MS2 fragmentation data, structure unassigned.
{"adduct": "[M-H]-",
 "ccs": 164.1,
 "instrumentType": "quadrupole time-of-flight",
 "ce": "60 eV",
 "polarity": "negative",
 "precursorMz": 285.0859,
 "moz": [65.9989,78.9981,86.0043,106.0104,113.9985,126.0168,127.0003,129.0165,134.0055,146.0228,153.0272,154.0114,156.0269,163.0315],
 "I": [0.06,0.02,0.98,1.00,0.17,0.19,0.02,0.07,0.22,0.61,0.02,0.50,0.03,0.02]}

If [M-H]- is correct, the neutral compound is 285.0859 + 1.0073 = 286.0932 Da.
formula_candidates=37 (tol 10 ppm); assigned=C13H13F3N2O2; error=+0.9 ppm; rdbe=7
Working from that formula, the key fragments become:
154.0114 C7H2F2NO-, loss of C6H10FNO
146.0228 C6H3F3N-, loss of C7H9NO2
65.9989 C3NO-, loss of C10H12F3NO
Formula C13H13F3N2O2 - structure CC1CC1C(=O)NCC(=O)Nc1ccc(F)c(F)c1F.
